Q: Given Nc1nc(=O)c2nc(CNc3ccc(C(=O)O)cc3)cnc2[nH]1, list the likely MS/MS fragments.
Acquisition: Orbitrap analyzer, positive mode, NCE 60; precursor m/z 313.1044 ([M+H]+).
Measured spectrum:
69.0079=2; 79.0287=14; 81.0443=28; 92.0491=7 = C6H6N+; 97.0392=4; 106.0396=71; 108.0553=99; 110.0596=3 = C6H8NO+; 120.0440=79 = C7H6NO+; 124.0502=68; 133.0506=6 = C6H5N4+; 134.0346=8; 134.0460=2 = C5H4N5+; 148.0615=12 = C6H6N5+; 149.0456=3 = C6H5N4O+; 150.0537=3; 152.0451=2; 176.0567=100 = C7H6N5O+; 177.0645=14 = C7H7N5O+
